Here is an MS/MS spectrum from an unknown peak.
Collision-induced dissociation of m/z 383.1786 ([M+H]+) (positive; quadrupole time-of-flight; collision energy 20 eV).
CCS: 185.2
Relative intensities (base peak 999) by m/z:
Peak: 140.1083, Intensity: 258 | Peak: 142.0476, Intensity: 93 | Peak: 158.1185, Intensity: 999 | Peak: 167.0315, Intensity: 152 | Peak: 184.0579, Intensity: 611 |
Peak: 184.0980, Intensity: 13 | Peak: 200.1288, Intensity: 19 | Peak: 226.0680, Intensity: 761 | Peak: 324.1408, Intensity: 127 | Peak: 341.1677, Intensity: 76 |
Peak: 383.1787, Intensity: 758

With [M+H]+ as the ion type, we get M = 383.1786 - 1.0073 = 382.1713.
88 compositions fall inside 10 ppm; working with C19H24F2N2O4 (+2.4 ppm; RDBE 8).
Interpreting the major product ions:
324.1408 C17H20F2NO3+, loss of C2H5NO
226.0680 C11H10F2NO2+, loss of C8H15NO2
184.0579 C9H8F2NO+, loss of C10H17NO3
167.0315 C9H5F2O+, loss of C10H20N2O3
158.1185 C8H16NO2+, loss of C11H9F2NO2
142.0476 C7H6F2N+, loss of C12H19NO4
140.1083 C8H14NO+, loss of C11H11F2NO3
Here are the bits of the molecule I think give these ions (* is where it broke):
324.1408 *C(CC(=O)N1CCCCC1CCC(=O)O)c1c(F)cccc1F
226.0680 *C(=O)CC(NC(C)=O)c1c(F)cccc1F
184.0579 *C(NC(C)=O)c1c(F)cccc1F
167.0315 *C(=O)CC(*)c1c(F)cccc1F
Taken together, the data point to CC(=O)NC(CC(=O)N1CCCCC1CCC(=O)O)c1c(F)cccc1F (C19H24F2N2O4).
